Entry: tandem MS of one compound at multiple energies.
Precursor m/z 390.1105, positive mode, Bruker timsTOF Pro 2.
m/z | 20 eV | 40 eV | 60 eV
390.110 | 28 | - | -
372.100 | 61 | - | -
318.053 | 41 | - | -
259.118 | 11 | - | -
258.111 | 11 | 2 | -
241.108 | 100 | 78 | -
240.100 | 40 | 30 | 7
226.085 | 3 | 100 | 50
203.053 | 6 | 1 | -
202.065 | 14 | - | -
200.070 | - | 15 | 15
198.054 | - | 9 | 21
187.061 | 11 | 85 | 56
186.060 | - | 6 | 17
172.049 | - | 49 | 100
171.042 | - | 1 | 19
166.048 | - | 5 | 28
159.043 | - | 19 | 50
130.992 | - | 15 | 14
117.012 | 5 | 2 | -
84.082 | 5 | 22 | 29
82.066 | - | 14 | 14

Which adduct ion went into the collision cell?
[M+H]+
Identify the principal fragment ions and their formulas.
372.100 C16H17F3N3O2S+; 318.053 C12H11F3N3O2S+; 258.111 C13H15F3NO+; 240.100 C13H13F3N+; 226.085 C12H11F3N+; 171.042 C9H6F3+; 159.043 C8H6F3+; 84.082 C5H10N+
Formula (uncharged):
C16H18F3N3O3S
Canonical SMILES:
CC1(C)CN(S(=O)(=O)c2c[nH]cn2)CC(c2cccc(C(F)(F)F)c2)O1
